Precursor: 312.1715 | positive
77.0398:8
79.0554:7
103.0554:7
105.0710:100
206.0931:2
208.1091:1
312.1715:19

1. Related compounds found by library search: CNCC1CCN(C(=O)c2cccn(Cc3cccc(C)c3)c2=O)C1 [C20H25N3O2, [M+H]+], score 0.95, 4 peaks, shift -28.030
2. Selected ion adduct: [M+H]+
3. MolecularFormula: C18H21N3O2
4. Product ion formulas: 105.0710 C8H9+, 103.0554 C8H7+, 79.0554 C6H7+, 77.0398 C6H5+
5. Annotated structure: c1cccc(CN2CCN(C(=O)c3cc[nH]c(=O)c3)CC2)c1C
6. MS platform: Bruker timsTOF Pro 2
7. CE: 20/40/60 eV combined
8. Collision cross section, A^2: 181.6
